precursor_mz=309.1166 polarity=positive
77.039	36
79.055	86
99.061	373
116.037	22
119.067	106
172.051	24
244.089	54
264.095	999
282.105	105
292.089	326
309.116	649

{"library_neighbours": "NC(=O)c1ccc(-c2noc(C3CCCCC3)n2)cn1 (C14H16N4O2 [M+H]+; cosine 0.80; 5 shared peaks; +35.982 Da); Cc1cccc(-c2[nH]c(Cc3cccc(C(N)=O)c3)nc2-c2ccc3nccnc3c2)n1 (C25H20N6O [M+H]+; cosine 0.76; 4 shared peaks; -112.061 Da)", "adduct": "[M+H]+", "neutral_mass": "308.1085", "candidate_formulas": "C6H16ClF3N8O (+1.8 ppm), C14H14F2N4O2 (+2.7 ppm), C9H17FN6O3S (+8.6 ppm); 44 CHNOPSFCl formulas within 10 ppm", "formula": "C14H14F2N4O2", "precursor_ion": "C14H15F2N4O2+", "smiles": "c1(C(N)=O)ccc(-c2noc(C3CCC(F)(F)CC3)n2)cn1", "instrument": "Bruker timsTOF Pro 2", "collision_energy": "stepped 20/40/60 eV", "ccs": "174.8"}
